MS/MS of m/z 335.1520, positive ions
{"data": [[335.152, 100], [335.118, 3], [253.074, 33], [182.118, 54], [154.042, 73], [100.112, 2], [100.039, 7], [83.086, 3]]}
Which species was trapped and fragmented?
[M+H]+
Which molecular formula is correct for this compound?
C18H23ClN2O2
What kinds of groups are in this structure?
amide; lactam; benzene ring; aryl chloride
Give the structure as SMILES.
Cc1ccc(N2CC(C(=O)NC3CCCCC3)CC2=O)cc1Cl
Instrument:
Orbitrap ID-X
Which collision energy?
NCE 20%
